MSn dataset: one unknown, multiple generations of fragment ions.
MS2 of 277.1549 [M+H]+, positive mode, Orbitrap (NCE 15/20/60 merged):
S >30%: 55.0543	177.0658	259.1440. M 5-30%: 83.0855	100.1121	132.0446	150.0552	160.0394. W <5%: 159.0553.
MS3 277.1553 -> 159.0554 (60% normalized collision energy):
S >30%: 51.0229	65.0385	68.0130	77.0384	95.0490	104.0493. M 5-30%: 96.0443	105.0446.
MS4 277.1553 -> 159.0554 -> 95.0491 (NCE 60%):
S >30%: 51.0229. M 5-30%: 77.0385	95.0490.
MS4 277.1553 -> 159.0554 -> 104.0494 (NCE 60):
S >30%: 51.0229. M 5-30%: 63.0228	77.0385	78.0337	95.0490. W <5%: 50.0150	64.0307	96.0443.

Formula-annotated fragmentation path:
C15H21N2O3+ -(C6H14O2)-> C9H7N2O+ -(C2HNO)-> C7H6N+
formula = C15H20N2O3
smiles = CC(C)(O)C(C)(C)NC(=O)Cc1noc2ccccc12
